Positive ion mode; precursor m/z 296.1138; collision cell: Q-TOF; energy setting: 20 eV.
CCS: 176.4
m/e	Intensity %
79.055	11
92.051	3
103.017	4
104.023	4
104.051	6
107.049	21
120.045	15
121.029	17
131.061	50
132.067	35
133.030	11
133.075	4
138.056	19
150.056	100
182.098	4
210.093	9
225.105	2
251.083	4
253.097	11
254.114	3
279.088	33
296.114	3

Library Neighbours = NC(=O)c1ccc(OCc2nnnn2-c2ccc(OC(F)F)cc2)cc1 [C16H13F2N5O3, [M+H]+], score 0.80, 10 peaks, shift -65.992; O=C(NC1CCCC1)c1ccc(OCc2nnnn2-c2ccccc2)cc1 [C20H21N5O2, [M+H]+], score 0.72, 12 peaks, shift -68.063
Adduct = [M+H]+
Formula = C15H13N5O2
Smiles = NC(=O)c1ccc(OCc2nnnn2-c2ccccc2)cc1
